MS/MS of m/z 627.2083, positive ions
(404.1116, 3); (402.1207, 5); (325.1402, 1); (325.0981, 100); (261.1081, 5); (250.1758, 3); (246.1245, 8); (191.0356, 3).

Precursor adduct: [2M+Na]+
Which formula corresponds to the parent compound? C16H18N2O2S
Major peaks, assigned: 325.0981 C16H18N2NaO2S+
Which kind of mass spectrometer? Bruker timsTOF Pro 2
Collision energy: 40 eV
Collision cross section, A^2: 254.4
